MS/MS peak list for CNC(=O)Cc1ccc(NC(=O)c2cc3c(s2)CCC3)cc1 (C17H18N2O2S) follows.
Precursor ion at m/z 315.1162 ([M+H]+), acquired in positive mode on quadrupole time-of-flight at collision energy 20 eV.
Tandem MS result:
315.1171 54 C17H19N2O2S+
284.0744 100 C16H14NO2S+
256.0797 44 C15H14NOS+
151.0217 34 C8H7OS+
125.0425 4 C7H9S+
Collision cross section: 181.3
